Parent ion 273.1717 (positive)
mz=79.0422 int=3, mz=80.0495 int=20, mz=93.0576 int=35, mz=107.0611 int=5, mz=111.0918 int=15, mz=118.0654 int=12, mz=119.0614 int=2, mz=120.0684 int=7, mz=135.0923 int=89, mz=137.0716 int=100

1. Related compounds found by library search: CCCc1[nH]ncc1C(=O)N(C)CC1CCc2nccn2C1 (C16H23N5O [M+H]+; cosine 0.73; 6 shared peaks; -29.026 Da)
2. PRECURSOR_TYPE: [M+H]+
3. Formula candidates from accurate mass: C15H20N4O (+2.6 ppm), C14H24O5 (+7.5 ppm), C8H17FN10 (+8.3 ppm); 11 CHNOPSFCl formulas within 10 ppm
4. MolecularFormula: C15H20N4O
5. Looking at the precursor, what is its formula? C15H21N4O+
6. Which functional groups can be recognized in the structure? amide, pyridine, pyrazole
7. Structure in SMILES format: CCN(Cc1ccncc1)C(=O)c1c(C)nn(C)c1C
8. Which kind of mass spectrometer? Bruker timsTOF Pro 2
9. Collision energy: 40 eV
10. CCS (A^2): 170.6
